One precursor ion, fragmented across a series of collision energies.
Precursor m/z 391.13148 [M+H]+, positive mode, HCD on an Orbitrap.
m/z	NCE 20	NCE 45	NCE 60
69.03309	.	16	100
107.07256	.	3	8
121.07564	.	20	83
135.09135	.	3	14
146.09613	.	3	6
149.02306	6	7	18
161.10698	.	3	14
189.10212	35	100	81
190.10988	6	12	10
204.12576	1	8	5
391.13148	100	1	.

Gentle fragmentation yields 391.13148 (C19H23N2O5S+) as the main ion, while stronger fragmentation makes 69.03309 (C4H5O+) the main ion.
formula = C19H22N2O5S
smiles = COc1ccc(S(=O)(=O)Nc2ccc(N3CCCC3=O)c(C)c2)cc1OC
